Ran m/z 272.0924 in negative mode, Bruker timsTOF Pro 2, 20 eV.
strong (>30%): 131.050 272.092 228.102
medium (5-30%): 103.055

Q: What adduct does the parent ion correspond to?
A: [M-H]-
Q: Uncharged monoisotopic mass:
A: 273.1001
Q: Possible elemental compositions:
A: C15H15NO4 (-1.6 ppm), C10H18F3NO2S (-5.0 ppm), C9H21Cl2N3O2 (-5.1 ppm), C7H16FN3O7 (+9.0 ppm); 26 CHNOPSFCl formulas within 10 ppm
Q: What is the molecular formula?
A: C15H15NO4
Q: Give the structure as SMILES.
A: Cc1c(C(=O)N2CCC(C(=O)O)C2)oc2ccccc12
